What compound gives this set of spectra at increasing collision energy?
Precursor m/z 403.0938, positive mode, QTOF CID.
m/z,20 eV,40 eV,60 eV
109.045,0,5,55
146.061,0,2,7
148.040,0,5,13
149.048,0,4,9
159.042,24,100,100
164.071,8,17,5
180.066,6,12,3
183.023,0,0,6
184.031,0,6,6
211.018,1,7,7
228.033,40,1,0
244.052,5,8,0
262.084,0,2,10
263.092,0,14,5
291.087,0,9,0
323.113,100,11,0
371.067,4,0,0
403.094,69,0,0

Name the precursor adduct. [M+H]+
Elemental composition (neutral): C17H17F3N2O4S
What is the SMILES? c1ccc(CN(C)c2ccc(S(N)(=O)=O)cc2C(=O)OC)c(C(F)(F)F)c1
